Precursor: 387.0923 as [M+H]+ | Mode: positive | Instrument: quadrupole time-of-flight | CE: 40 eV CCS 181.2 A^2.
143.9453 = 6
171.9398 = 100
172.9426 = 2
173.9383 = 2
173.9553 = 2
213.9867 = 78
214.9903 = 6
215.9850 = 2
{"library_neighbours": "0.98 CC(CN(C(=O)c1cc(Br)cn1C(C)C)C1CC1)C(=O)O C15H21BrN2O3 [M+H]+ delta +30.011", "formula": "C16H23BrN2O4", "smiles": "CC(C)n1cc(Br)cc1C(=O)N(CCC(=O)O)C1CCOCC1", "name": "3-{1-[4-bromo-1-(propan-2-yl)-1H-pyrrol-2-yl]-N-(oxan-4-yl)formamido}propanoic acid"}
